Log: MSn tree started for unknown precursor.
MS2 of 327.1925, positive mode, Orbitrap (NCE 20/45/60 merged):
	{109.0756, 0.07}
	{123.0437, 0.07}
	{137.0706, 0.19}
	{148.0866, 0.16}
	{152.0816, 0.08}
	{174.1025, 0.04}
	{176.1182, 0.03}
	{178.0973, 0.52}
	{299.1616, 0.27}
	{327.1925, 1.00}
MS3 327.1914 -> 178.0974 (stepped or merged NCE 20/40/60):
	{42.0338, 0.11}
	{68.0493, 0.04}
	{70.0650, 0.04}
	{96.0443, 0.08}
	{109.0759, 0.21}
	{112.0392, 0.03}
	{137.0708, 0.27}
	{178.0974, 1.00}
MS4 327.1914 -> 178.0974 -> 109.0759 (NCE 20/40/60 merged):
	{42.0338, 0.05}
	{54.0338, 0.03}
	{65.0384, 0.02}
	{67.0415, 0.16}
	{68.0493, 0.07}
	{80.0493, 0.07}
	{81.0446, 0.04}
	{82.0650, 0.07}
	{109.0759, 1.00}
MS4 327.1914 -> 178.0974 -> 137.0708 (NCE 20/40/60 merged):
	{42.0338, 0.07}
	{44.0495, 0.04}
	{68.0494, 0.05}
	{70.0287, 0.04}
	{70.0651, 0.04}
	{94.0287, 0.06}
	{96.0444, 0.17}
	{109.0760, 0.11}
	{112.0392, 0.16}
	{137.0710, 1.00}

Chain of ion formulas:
C17H23N6O+ -(C8H11N3)-> C9H12N3O+ -(C2H3N)-> C7H9N2O+
ADDUCT	[M+H]+
FORMULA	C17H22N6O
SMILES	COc1cc(N2CCN(c3cc(C4CCC4)ncn3)CC2)ncn1
